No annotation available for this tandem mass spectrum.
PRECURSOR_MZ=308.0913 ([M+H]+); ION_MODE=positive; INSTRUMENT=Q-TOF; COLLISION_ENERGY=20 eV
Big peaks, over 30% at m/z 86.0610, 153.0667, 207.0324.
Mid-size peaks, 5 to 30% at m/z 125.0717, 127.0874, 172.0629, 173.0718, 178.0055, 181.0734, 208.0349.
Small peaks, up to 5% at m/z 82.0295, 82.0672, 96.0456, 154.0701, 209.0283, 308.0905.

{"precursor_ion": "C13H15ClN5O2+", "formula": "C13H14ClN5O2", "rdbe": "9", "smiles": "CN(C)C(=O)Cn1cc(C(=O)Nc2cccc(Cl)c2)nn1"}
